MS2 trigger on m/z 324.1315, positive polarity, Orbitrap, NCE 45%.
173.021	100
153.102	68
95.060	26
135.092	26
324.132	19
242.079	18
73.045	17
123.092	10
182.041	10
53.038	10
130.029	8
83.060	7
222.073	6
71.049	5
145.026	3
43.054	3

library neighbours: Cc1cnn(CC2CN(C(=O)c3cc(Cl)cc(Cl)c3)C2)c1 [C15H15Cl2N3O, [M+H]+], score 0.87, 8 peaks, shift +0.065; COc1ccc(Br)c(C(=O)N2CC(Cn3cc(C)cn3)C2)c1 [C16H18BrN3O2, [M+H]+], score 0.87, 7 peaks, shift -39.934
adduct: [M+H]+
candidate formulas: C10H18FN5O6 (+0.3 ppm), C16H16F3N3O (-1.0 ppm), C12H23FN3O2PS (+3.0 ppm), C13H26ClN3S2 (-4.5 ppm); 20 CHNOPSFCl formulas within 5 ppm
formula: C16H16F3N3O
fragments: 242.079 C12H11F3NO+; 173.021 C8H4F3O+; 135.092 C8H11N2+; 123.092 C7H11N2+; 95.060 C5H7N2+
name: 4-methyl-1-({1-[2-(trifluoromethyl)benzoyl]azetidin-3-yl}methyl)-1H-pyrazole
smiles: Cc1cnn(CC2CN(C(=O)c3ccccc3C(F)(F)F)C2)c1
